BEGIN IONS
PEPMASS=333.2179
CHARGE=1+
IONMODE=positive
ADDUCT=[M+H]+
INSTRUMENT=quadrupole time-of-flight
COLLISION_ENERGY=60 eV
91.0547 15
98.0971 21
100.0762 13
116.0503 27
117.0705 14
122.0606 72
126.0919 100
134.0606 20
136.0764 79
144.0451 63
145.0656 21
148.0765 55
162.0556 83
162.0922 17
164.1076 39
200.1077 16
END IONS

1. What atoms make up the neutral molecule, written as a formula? C19H28N2O3
2. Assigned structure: C(CCCC(=O)N1CCC(C)c2cccc(O)c21)N1CCOCC1
